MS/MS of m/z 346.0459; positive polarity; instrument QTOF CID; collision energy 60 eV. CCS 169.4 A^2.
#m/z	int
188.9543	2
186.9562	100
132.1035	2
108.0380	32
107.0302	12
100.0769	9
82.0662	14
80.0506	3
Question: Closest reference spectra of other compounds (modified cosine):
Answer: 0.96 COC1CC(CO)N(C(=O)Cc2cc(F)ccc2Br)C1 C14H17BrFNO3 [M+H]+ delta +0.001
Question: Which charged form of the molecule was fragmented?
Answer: [M+H]+
Question: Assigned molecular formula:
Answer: C14H17BrFNO3
Question: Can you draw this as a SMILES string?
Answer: COC1CC(CO)N(C(=O)Cc2ccc(Br)c(F)c2)C1
Question: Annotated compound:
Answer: 2-(4-bromo-3-fluorophenyl)-1-[(2S,4R)-2-(hydroxymethyl)-4-methoxypyrrolidin-1-yl]ethan-1-one
